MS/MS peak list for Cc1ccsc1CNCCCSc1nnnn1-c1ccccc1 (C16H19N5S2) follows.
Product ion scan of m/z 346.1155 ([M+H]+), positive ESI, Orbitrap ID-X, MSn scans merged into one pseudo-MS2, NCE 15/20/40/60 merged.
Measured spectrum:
>30%: 111.0260
5-30%: 44.9793; 67.0541; 346.1156
<5%: 70.9949; 78.0462; 90.0369; 95.0489
